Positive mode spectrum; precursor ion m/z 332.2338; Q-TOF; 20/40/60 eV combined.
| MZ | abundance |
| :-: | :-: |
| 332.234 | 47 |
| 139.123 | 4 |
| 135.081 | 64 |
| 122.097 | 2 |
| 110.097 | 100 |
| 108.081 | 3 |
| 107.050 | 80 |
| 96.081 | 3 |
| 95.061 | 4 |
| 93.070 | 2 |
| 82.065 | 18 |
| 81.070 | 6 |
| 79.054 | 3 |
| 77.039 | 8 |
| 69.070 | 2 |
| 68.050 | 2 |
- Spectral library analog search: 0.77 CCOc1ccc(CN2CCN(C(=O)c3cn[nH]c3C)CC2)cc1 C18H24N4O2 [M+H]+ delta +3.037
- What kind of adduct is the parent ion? [M+H]+
- Which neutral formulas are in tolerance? C19H29N3O2 (+1.6 ppm), C18H34ClNO2 (-3.9 ppm), C14H30ClN7 (+4.2 ppm), C14H27F2N7 (-9.3 ppm); 13 CHNOPSFCl formulas within 10 ppm
- Identify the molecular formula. C19H29N3O2
- Annotate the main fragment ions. 135.081 C9H11O+, 110.097 C7H12N+, 107.050 C7H7O+
- SMILES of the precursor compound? c1cc(CN(C)C(=O)CNC2CCNC23CCC3)ccc1OCC
